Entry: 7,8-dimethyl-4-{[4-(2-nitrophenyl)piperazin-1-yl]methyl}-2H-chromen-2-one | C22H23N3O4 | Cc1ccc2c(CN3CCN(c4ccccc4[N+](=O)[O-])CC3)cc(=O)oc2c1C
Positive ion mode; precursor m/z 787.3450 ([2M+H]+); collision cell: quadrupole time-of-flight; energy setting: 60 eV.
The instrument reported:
| m/z (Th) | Intensity (%) | assignment |
| ---: | ---: | ---: |
| 394.176 | 100 |  |
| 159.082 | 13 | C11H11O+ |
| 230.119 | 7 | C14H16NO2+ |
| 258.115 | 7 |  |
| 174.104 | 5 | C10H12N3+ |
| 119.062 | 4 | C7H7N2+ |
| 175.076 | 4 | C11H11O2+ |
| 132.070 | 4 | C8H8N2+ |
| 187.075 | 4 |  |
| 190.101 | 4 | C10H12N3O+ |
| 360.171 | 4 |  |
| 133.075 | 4 |  |
| 143.088 | 3 | C11H11+ |
| 230.114 | 3 |  |
| 202.099 | 3 | C11H12N3O+ |
Collision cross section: 274.1
